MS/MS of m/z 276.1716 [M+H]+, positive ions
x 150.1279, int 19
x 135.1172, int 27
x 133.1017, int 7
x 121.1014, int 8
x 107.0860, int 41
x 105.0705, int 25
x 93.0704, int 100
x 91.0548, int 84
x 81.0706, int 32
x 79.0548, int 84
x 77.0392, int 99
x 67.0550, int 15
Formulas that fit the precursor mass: C8H21N9S (+0.9 ppm), C15H21N3O2 (+3.4 ppm), C10H22ClN7 (+6.5 ppm), C8H18FN9O (+9.0 ppm); 10 CHNOPSFCl formulas within 10 ppm
Empirical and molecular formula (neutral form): C15H21N3O2
Precursor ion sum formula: C15H22N3O2+
Give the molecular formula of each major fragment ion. 107.0860 C8H11+; 93.0704 C7H9+; 79.0548 C6H7+
Q: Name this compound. N-(3-methyl-1,2-oxazol-4-yl)-4-azatricyclo[4.3.1.1,3,8]undecane-4-carboxamide
Tentative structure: C12CC3CC(CC(C3)CN1C(=O)Nc1conc1C)C2
Instrument: Bruker timsTOF Pro 2
Energy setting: 60 eV
CCS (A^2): 167.5
